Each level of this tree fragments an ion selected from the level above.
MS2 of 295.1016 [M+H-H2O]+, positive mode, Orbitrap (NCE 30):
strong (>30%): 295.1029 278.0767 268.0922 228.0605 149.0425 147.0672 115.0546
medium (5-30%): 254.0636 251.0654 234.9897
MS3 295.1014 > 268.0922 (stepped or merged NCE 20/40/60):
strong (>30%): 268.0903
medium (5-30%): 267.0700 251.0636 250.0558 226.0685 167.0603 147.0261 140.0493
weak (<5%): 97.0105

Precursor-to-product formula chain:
C16H15N4S+ -(CHN)-> C15H14N3S+
1. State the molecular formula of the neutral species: C16H16N4OS
2. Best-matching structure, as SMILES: OC(CNc1ncnc2ncccc12)(c1cccs1)C1CC1
